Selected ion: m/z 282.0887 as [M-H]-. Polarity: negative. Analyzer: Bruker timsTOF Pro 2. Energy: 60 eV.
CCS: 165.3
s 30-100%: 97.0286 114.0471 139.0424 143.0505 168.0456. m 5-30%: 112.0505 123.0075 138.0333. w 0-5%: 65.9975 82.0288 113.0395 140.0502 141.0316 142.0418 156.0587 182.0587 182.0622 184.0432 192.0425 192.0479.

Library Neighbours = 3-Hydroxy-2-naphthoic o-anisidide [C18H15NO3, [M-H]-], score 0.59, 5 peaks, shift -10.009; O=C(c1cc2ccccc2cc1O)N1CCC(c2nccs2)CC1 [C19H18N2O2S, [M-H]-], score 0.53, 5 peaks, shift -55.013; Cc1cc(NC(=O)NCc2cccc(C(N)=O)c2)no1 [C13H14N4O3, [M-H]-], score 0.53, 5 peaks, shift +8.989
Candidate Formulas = C15H13N3O3 (+1.0 ppm), C7H14F5N3O3 (+1.6 ppm), C14H18ClNO3 (-5.5 ppm), C15H13F4N (-8.6 ppm); 30 CHNOPSFCl formulas within 10 ppm
Formula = C15H13N3O3
Fragments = 192.0479 C13H6NO-; 143.0505 C10H7O-; 114.0471 C9H6-; 112.0505 C4H6N3O-
Smiles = c1(CC(=O)NC)noc(-c2cc3ccccc3cc2O)n1
